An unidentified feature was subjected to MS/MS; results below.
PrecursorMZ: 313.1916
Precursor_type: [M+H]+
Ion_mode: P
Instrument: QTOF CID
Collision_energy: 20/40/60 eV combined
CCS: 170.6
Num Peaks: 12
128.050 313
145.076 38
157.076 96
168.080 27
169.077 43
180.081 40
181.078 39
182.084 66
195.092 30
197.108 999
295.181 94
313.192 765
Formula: C19H24N2O2
Name: 4-methyl-3-[1-(quinolin-2-yl)pyrrolidin-2-yl]oxan-4-ol
Smiles: CC1(O)CCOCC1C1CCCN1c1ccc2ccccc2n1
